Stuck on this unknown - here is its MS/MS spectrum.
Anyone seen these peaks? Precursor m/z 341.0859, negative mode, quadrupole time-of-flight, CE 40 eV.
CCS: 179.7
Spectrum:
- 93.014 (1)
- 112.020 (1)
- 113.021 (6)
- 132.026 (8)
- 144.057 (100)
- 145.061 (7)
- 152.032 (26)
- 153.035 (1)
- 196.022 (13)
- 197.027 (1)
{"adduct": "[M-H]-", "formula": "C17H12F2N4O2", "smiles": "O=C(CNC(=O)c1cc(F)cc(F)c1)Nc1ccc2nccnc2c1", "name": "2-[(3,5-difluorophenyl)formamido]-N-(quinoxalin-6-yl)acetamide"}
